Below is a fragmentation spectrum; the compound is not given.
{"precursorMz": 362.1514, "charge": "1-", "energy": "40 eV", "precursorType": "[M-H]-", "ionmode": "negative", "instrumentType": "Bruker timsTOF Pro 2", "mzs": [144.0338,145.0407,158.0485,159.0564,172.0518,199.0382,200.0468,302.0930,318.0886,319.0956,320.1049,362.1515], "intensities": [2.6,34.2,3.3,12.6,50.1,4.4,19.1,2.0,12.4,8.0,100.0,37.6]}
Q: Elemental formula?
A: C21H21N3O3
Q: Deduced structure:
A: CC(C)N(Cc1nc2ccccc2c(=O)[nH]1)C(=O)c1ccc2c(c1)COC2
